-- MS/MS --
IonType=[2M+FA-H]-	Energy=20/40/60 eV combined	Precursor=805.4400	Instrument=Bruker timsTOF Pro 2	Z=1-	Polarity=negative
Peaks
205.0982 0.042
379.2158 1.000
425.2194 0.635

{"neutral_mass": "380.2212", "formula": "C22H28N4O2", "fragments": "379.2158 C22H27N4O2-, 205.0982 C11H13N2O2-", "groups": "amide; benzene ring; pyridine; piperidine", "smiles": "O=C(NCC1CCN(c2ccncc2)CC1)c1ccc(C(=O)NC(C)C)cc1"}
